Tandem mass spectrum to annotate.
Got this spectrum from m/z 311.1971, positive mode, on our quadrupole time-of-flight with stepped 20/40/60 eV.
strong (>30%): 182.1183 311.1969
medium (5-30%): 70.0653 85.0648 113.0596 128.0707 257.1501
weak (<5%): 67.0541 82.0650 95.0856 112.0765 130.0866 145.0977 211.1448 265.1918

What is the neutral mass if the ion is [M+H]+? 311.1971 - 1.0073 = 310.1898 Da.
Formula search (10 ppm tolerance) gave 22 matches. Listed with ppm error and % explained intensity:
C9H26N8O2S -0.4 ppm, 100%
C16H26N2O4 +1.8 ppm, 100%
C10H27N6O3P +5.2 ppm, 56%
C9H23FN8O3 +6.8 ppm, 100%
Tie-break: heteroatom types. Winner C16H26N2O4 (+1.8 ppm, RDBE 5); runner-up C9H26N8O2S needs more element kinds.
Identify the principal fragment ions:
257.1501 C12H21N2O4+, loss of C4H6
182.1183 C10H16NO2+, loss of C6H11NO2
128.0707 C6H10NO2+, loss of C10H17NO2
85.0648 C5H9O+, loss of C11H18N2O3
70.0653 C4H8N+, loss of C12H19NO4
Here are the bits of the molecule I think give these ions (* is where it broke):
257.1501 *N(CC(=O)O)C1CC(NC(=O)C2CCCOC2)C1
85.0648 *C1CCCOC1
The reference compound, O=C(O)CN(CC1CC1)C1CC(NC(=O)C2CCCOC2)C1, has the formula C16H26N2O4.
